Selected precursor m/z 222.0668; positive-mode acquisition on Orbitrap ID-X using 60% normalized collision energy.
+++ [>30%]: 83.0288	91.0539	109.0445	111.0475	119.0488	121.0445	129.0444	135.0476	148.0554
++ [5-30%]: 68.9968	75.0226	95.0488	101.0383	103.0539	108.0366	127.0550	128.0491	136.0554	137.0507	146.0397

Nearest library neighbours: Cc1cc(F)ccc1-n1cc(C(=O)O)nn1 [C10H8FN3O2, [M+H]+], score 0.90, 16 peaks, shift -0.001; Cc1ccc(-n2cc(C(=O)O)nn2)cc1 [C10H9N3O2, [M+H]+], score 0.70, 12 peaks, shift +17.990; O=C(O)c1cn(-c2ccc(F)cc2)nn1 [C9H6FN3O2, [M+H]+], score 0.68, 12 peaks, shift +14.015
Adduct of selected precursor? [M+H]+
Formula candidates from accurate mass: C7H12ClF4N (+0.4 ppm), C5H9ClFN7 (+1.5 ppm), C10H8FN3O2 (-2.4 ppm), C13H7N3O (+2.8 ppm), C11H12NO2P (-4.7 ppm)
Proposed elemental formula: C10H8FN3O2
Which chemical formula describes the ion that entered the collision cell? C10H9FN3O2+
Any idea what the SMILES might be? Cc1cc(F)cc(-n2cc(C(=O)O)nn2)c1
